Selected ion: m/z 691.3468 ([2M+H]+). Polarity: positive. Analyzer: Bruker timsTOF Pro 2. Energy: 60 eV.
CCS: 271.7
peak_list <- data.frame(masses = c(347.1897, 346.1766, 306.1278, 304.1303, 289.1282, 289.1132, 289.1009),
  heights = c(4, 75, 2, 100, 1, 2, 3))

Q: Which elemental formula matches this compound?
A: C18H23N3O4
Q: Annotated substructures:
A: ester, methoxy, benzene ring
Q: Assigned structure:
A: COC(=O)C1CCc2nnc(-c3ccc(OC(C)C)c(OC)c3)n2C1
Q: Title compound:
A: methyl 3-[3-methoxy-4-(propan-2-yloxy)phenyl]-5H,6H,7H,8H-[1,2,4]triazolo[4,3-a]pyridine-6-carboxylate
